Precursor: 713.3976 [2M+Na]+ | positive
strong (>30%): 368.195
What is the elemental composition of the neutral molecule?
C19H27N3O3
Fragment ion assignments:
368.195 C19H27N3NaO3+
Instrument:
Bruker timsTOF Pro 2
Which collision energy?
20/40/60 eV combined
Collision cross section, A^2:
269.6
